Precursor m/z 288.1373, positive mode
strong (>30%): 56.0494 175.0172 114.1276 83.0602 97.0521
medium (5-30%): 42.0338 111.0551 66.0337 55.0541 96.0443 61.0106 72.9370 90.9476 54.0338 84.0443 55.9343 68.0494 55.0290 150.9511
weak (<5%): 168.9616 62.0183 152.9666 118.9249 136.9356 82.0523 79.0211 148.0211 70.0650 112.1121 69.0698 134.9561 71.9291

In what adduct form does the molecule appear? [M+H]+
Molecular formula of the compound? C12H21N3O3S
What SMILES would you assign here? Cc1ncoc1CNS(=O)(=O)N1CCC(CC)CC1
Instrument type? Orbitrap ID-X
CE: NCE 60
